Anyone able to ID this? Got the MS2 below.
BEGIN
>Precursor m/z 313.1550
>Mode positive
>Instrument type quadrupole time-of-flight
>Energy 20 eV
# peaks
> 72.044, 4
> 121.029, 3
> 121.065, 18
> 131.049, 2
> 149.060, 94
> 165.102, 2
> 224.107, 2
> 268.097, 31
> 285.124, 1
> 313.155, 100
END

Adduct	[M+H]+
Neutral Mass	312.1474
Neutral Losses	C2H7N (dimethylamine or ethylamine) to 268.097
Formula	C18H20N2O3
Smiles	CCOc1ccccc1C(=O)Nc1ccc(C(=O)N(C)C)cc1
